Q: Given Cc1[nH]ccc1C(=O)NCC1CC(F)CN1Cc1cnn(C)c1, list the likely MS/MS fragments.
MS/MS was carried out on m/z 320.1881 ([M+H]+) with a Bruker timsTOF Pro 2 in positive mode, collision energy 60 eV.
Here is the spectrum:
```
peak 95.0611 I=100.0
peak 108.0450 I=13.1
peak 120.0450 I=5.0
peak 94.0659 I=2.3
```
Ion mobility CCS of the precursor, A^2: 175.2
